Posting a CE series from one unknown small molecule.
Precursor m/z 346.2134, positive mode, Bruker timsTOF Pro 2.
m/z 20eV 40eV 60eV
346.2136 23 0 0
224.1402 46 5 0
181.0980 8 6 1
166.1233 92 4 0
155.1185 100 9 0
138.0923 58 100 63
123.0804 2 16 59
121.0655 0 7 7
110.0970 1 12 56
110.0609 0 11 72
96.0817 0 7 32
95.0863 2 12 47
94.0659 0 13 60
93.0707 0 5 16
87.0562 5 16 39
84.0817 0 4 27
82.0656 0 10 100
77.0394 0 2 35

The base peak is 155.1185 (C8H15N2O+) when the collision energy is low and 82.0656 (C5H8N+) when it is high.
Which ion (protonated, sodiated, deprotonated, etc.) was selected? [M+H]+. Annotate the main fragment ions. 224.1402 C11H18N3O2+; 166.1233 C10H16NO+; 155.1185 C8H15N2O+; 138.0923 C8H12NO+; 123.0804 C8H11O+; 110.0970 C7H12N+; 110.0609 C6H8NO+; 96.0817 C6H10N+. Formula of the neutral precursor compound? C19H27N3O3. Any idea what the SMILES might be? O(CCNC(=O)NC1CCC(=O)NC12CCC2)c1cc(C)cc(C)c1.
